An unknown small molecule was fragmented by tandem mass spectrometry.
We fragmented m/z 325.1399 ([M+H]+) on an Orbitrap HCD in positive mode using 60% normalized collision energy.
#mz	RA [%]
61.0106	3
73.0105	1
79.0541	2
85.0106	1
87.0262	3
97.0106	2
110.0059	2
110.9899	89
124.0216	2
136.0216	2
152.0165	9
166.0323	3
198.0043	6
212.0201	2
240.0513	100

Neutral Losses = C5H11N (piperidine) to 240.0513
Formula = C16H24N2OS2
Smiles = O=C(c1cccs1)N1CCCSCC1CN1CCCCC1
